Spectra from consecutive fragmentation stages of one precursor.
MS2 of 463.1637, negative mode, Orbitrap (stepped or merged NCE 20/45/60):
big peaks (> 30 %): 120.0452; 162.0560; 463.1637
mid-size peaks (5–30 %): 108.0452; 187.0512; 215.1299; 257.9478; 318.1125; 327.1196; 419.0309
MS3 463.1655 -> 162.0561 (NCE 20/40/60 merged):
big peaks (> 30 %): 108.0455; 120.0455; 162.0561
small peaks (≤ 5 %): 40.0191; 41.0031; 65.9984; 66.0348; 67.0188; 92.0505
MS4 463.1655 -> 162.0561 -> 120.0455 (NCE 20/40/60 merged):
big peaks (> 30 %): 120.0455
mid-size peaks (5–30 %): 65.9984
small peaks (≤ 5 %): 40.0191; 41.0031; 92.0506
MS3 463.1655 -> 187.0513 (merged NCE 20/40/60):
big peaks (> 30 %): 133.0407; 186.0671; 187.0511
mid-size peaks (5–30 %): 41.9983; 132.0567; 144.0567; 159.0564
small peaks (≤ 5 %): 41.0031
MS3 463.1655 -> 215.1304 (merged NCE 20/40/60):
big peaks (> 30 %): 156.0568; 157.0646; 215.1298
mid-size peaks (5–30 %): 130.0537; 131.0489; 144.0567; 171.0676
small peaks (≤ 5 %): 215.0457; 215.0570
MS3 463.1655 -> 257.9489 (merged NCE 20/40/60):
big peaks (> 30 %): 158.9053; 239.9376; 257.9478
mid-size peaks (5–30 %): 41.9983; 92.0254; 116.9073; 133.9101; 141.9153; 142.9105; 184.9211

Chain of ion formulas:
C24H24ClN6O2- -(C15H16ClN5)-> C9H8NO2- -(C2H2O)-> C7H6NO-
adduct	[M-H]-
formula	C24H25ClN6O2
class	Diazinanes / Piperazines
smiles	C=CC(=O)Nc1cccc(Oc2nc(Nc3ccc(N4CCN(C)CC4)cc3)ncc2Cl)c1
